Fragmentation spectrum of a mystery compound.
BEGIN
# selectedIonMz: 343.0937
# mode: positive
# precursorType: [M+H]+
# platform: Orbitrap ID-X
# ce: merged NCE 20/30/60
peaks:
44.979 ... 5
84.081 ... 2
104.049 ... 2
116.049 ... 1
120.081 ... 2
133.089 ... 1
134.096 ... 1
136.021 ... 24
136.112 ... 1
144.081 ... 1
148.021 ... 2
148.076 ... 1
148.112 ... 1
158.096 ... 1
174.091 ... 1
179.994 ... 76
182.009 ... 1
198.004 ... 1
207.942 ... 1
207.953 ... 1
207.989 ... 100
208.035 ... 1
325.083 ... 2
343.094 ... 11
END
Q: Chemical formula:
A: C18H18N2OS2
Q: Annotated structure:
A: CCc1cccc(C)c1NC(=O)CSc1nc2ccccc2s1
Q: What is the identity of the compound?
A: 2-(1,3-benzothiazol-2-ylsulfanyl)-N-(2-ethyl-6-methylphenyl)acetamide
